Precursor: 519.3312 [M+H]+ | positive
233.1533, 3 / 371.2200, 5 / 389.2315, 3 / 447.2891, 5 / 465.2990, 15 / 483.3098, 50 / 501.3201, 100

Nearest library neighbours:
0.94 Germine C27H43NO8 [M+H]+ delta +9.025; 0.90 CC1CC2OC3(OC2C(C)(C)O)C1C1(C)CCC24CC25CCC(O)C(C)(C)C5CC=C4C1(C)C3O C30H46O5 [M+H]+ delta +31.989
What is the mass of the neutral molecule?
518.3244
Possible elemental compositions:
C30H46O7 (-0.8 ppm), C23H49ClF2N4O2S (+1.2 ppm), C19H39F5N10O (+2.1 ppm), C29H49F3S2 (+2.2 ppm), C20H47FN6O6S (-4.4 ppm); 68 CHNOPSFCl formulas within 5 ppm
Formula:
C30H46O7
Class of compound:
Lipids and lipid-like molecules / Prenol lipids
What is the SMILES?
CC(CC(=O)CC(C)C1CC(O)C2(C)C3=C(C(=O)CC12C)C1(C)CCC(O)C(C)(C)C1CC3O)C(=O)O
Any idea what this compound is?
Ganoderic Acid C2
MS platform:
Orbitrap ID-X
Collision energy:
NCE 15%
